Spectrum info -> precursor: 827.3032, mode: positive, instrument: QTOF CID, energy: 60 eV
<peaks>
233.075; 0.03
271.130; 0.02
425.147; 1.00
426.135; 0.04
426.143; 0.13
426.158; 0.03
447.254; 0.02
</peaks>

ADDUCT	[2M+Na]+
NEUTRAL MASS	402.1555
FORMULA	C22H21F3N2O2
PRECURSOR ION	C44H42F6N4NaO4+
NAME	(1R,2R)-N-[2-(1H-indol-3-yl)-2-(4-methoxyphenyl)ethyl]-2-(trifluoromethyl)cyclopropane-1-carboxamide
SMILES	COc1ccc(C(CNC(=O)C2CC2C(F)(F)F)c2c[nH]c3ccccc23)cc1
